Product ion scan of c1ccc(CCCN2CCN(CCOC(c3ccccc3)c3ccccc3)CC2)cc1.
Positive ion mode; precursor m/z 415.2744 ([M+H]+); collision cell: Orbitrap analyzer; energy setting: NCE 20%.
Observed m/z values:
S, above 30% of base peak at m/z 167.086 [C13H11+].
M, 5-30% at m/z 119.085 [C9H11+].
W, below 5% at m/z 247.181 [C15H23N2O+].
